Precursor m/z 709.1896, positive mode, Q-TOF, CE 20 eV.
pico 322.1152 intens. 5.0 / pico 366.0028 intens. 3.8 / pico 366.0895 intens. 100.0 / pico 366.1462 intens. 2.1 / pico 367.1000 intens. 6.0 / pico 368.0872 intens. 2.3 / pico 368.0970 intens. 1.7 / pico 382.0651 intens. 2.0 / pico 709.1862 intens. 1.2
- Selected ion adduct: [2M+Na]+
- Write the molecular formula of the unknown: C16H22ClNO3S
